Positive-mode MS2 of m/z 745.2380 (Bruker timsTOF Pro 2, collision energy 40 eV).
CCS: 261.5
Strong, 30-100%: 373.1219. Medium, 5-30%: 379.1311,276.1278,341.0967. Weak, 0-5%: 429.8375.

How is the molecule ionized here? [2M+H]+
Write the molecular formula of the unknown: C19H20N2O4S
Which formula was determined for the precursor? C38H41N4O8S2+
